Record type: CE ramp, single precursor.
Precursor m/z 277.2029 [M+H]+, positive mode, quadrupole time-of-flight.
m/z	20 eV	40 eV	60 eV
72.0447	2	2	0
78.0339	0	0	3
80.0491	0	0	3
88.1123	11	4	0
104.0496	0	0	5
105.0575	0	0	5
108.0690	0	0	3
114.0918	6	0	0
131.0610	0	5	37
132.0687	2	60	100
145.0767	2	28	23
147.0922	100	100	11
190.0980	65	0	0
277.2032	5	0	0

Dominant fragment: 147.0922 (C9H11N2+) at low energy, 132.0687 (C8H8N2+) at high energy.
Formula	C15H24N4O
Smiles	CCN(C(=O)NC(c1nccc(C)n1)C1CC1)C(C)C
